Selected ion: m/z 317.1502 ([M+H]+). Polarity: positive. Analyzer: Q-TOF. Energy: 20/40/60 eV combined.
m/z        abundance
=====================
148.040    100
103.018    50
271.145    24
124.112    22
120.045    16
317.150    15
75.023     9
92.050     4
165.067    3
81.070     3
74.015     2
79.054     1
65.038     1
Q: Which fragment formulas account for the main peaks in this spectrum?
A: 271.145 C16H19N2O2+, 148.040 C8H6NO2+, 124.112 C8H14N+, 120.045 C7H6NO+, 103.018 C7H3O+
Q: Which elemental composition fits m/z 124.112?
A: C8H14N+
Q: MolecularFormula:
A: C17H20N2O4
Q: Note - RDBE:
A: 9
Q: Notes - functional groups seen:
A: carboxylic acid; amide; benzene ring; pyrrolidine
Q: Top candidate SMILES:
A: NC(=O)c1ccc(C(=O)N2C(C(=O)O)CC3CCCCC32)cc1
Q: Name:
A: 1-(4-carbamoylbenzoyl)-octahydro-1H-indole-2-carboxylic acid
